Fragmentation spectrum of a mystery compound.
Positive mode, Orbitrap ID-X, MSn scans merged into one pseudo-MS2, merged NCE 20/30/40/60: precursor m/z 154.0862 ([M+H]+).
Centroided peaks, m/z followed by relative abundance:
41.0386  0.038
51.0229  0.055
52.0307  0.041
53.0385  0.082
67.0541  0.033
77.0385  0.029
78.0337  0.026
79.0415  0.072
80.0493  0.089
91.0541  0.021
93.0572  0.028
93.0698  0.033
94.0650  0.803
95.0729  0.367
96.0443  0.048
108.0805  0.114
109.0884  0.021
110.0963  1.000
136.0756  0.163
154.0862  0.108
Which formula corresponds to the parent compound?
C8H11NO2
Tentative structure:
Cc1cc(C(=O)O)c(C)n1C
